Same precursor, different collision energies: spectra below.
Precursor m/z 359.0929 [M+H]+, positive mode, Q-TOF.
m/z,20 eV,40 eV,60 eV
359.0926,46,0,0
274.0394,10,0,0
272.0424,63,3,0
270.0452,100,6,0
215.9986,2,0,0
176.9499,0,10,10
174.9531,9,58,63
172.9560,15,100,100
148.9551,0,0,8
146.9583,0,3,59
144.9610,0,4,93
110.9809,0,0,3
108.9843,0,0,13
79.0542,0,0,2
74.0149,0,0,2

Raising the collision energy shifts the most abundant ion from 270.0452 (C13H14Cl2NO+) to 172.9560 (C7H3Cl2O+).
Q: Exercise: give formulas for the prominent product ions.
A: 270.0452 C13H14Cl2NO+, 172.9560 C7H3Cl2O+, 144.9610 C6H3Cl2+, 108.9843 C6H2Cl+
Q: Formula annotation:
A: C16H20Cl2N2O3
Q: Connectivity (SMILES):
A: CN(CC(=O)O)C1CCCN(C(=O)c2ccc(Cl)c(Cl)c2)CC1
Q: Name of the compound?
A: 2-{[1-(3,4-dichlorobenzoyl)azepan-4-yl](methyl)amino}acetic acid
